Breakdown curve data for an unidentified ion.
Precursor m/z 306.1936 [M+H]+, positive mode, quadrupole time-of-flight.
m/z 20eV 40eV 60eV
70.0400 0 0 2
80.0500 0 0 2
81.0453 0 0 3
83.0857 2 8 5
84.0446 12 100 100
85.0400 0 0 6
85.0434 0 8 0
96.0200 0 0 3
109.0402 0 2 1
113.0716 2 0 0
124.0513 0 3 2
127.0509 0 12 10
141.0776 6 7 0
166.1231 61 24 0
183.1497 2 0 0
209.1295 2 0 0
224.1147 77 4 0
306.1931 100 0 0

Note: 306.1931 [C15H24N5O2+] is the top peak at low CE, replaced by 84.0446 [C4H6NO+] once the energy is high.
Question: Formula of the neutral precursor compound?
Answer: C15H23N5O2
Question: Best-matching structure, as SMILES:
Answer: CCn1nncc1C(=O)NC1CC(=O)N(C2CCCCC2)C1
